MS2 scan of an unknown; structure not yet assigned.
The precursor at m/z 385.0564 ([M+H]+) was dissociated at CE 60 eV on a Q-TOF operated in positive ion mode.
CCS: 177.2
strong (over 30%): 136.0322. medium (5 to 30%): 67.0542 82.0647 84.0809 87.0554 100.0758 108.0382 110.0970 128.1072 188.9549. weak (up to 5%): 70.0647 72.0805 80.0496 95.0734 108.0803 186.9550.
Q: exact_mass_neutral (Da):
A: 384.0485
Q: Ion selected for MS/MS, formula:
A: C16H19BrFN2O3+
Q: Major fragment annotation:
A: 136.0322 C8H5FO+; 128.1072 C7H14NO+; 108.0382 C7H5F+; 100.0758 C5H10NO+; 82.0647 C5H8N+
Q: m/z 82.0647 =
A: C5H8N+
Q: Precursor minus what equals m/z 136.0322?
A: C8H14BrN2O2
Q: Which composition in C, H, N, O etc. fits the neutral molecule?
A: C16H18BrFN2O3
Q: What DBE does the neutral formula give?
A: 8
Q: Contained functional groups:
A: urea; benzene ring; aryl fluoride; aryl bromide
Q: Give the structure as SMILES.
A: O=C(NC1COc2cc(F)c(Br)cc21)N1CCOCC2(CC2)C1
